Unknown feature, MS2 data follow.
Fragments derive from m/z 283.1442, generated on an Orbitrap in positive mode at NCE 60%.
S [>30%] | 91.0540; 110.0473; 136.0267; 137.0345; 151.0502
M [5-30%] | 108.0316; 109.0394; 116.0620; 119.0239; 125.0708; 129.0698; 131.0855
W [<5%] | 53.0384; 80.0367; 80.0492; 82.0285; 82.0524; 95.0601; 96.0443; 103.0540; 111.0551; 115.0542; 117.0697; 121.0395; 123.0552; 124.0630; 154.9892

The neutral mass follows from [M+H]+ as 283.1442 - 1.0073 = 282.1369 Da.
With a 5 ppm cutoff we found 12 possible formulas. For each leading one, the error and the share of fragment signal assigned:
C8H20FN6O2P -0.1 ppm, 51%
C17H18N2O2 +0.3 ppm, 100%
C9H20ClFN6O -0.7 ppm, 69%
C7H16F2N8O2 +1.8 ppm, 51%
C14H19FN2O3 -3.7 ppm, 100%
Tie-break: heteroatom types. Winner C17H18N2O2 (+0.3 ppm, RDBE 10); runner-up C14H19FN2O3 needs more element kinds.
Proposed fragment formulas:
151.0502 C7H7N2O2+, loss of C10H12
137.0345 C6H5N2O2+, loss of C11H14
136.0267 C6H4N2O2+, loss of C11H15
131.0855 C10H11+, loss of C7H8N2O2
110.0473 C5H6N2O+, loss of C12H13O
108.0316 C5H4N2O+, loss of C12H15O
91.0540 C7H7+, loss of C10H12N2O2; benzyl/tropylium
Proposed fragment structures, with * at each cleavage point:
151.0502 *C(=O)Nc1ccc(OC)nc1
137.0345 *Oc1ccc(NC(*)=O)cn1
136.0267 *Oc1ccc(NC(*)=O)cn1
131.0855 *C(c1ccccc1)C1CC1
Structure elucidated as COc1ccc(NC(=O)C(c2ccccc2)C2CC2)cn1; its formula is C17H18N2O2.
